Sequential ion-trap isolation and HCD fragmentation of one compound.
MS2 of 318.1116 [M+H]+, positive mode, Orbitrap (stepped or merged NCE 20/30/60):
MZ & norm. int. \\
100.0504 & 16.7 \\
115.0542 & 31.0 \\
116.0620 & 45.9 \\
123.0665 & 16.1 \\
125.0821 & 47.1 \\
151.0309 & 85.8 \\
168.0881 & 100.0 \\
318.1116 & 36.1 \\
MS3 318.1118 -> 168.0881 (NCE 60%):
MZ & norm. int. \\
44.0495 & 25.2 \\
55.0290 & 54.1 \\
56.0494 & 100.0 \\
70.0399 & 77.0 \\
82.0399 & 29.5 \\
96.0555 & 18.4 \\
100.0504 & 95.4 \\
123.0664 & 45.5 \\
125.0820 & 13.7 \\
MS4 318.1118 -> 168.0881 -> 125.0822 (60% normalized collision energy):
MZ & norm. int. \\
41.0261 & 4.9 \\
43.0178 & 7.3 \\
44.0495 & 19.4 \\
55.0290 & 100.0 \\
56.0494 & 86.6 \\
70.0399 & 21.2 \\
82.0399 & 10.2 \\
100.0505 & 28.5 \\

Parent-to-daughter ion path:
C15H17ClN5O+ -(C9H7Cl)-> C6H10N5O+ -(CHNO)-> C5H9N4+
{"formula": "C15H16ClN5O", "smiles": "O=C(NC1CCc2c(Cl)cccc21)N1CCn2cnnc2C1"}
